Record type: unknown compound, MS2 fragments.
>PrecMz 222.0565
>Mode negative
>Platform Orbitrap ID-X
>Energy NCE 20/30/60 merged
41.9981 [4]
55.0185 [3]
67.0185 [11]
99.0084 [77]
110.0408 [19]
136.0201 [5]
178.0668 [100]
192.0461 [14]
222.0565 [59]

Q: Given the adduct [M-H]-, what is the neutral mass? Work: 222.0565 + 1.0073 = 223.0638 Da.
Even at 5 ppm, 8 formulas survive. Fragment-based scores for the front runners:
C6H11ClFN5O +0.7 ppm, 16%
C5H11FN5O2P +1.5 ppm, 18%
C9H12F3NS -2.1 ppm, 41%
C11H10FNO3 -3.1 ppm, 100%
C6H13N3O4S +4.9 ppm, 41%
C11H10FNO3 accounts for m/z 178.0668 as C10H9FNO-, something the runner-up C9H12F3NS cannot do.
The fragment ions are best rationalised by C11H10FNO3 (delta -3.1 ppm, RDBE 7).
Identify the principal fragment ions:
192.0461 C10H7FNO2-, loss of formaldehyde (CH2O)
178.0668 C10H9FNO-, loss of carbon dioxide (CO2)
136.0201 C7H3FNO-, loss of C4H6O2
110.0408 C6H5FN-, loss of C5H4O3
99.0084 C4H3O3-, loss of C7H6FN
67.0185 C4H3O-, loss of C7H6FNO2
41.9981 CNO-, loss of C10H9FO2; cyanate
Proposed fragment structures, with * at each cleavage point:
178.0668 *C1CC(=O)N(c2ccc(F)cc2)C1
136.0201 *C(=O)N(*)c1ccc(F)cc1
110.0408 *N(*)c1ccc(F)cc1
99.0084 *C(=O)CC(*)C(=O)O
Assigned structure O=C(O)C1CC(=O)N(c2ccc(F)cc2)C1; molecular formula C11H10FNO3.
